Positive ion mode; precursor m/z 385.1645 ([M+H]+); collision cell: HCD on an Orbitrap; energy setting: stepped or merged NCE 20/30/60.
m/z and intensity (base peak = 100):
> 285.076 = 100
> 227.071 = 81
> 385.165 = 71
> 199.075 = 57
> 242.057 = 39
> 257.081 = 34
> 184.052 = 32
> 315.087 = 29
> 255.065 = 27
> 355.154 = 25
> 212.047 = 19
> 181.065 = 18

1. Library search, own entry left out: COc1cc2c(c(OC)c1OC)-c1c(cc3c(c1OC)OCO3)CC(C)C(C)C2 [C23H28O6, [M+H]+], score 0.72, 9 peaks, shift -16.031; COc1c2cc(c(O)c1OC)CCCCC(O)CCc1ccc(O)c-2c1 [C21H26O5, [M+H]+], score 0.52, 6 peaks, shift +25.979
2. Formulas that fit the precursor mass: C22H24O6 (-0.2 ppm), C18H21ClN8 (-1.4 ppm), C17H25ClN4O4 (+2.1 ppm); 48 CHNOPSFCl formulas within 5 ppm
3. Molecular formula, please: C22H24O6
4. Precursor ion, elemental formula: C22H25O6+
5. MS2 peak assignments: 285.076 C16H13O5+; 257.081 C15H13O4+; 242.057 C14H10O4+; 227.071 C14H11O3+; 199.075 C13H11O2+
6. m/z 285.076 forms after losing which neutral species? C6H12O
7. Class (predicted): Tannins / Hydrolyzable tannins
8. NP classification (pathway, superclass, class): Shikimates and Phenylpropanoids / Lignans
9. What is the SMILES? COc1c2c(cc3c1-c1c(cc4c(c1OC)OCO4)CC(C)C(C)C3)OCO2
10. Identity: Schizandrin C
11. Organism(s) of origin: Schisandra chinensis, Schisandra sphenanthera, Kadsura interior, Kadsura heteroclita, among others
